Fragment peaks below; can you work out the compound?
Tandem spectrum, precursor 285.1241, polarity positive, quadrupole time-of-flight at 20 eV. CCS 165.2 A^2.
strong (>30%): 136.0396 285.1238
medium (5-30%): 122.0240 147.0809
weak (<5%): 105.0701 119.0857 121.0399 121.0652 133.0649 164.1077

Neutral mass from [M+H]+: 285.1241 - 1.0073 = 284.1168 Da.
Of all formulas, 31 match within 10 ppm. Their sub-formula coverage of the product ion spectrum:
C13H17FN2O4 -1.4 ppm, 100%
C16H16N2O3 +2.6 ppm, 100%
C10H17N6O2P +6.2 ppm, 100%
Result: C16H16N2O3 (+2.6 ppm, RDBE 10). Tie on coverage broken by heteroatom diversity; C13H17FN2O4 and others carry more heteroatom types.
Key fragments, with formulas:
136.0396 C7H6NO2+, loss of C9H11NO
133.0649 C9H9O+, loss of C7H8N2O2
122.0240 C6H4NO2+, loss of C10H13NO
Fragment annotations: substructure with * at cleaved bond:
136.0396 *C(=O)c1cccnc1OC
133.0649 *C1COc2ccccc2C1
122.0240 *Oc1ncccc1C(*)=O
The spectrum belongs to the C16H16N2O3 compound COc1ncccc1C(=O)NC1COc2ccccc2C1.
